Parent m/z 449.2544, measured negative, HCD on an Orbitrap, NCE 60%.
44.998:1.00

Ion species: [M+HCOO]-
What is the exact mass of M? 404.2563
Molecular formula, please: C24H36O5
Likely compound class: Delta valerolactones
What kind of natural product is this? Polyketides > Cyclic polyketides > Monacolins and Monacolin derivatives
Which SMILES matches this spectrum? CCC(C)C(=O)OC1CC(C)C=C2C=CC(C)C(CCC3CC(O)CC(=O)O3)C21
Proper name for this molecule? lovastatin
Reported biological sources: Aspergillus terreus, Monascus ruber, Monascus purpureus, Monascus pilosus and 1 more
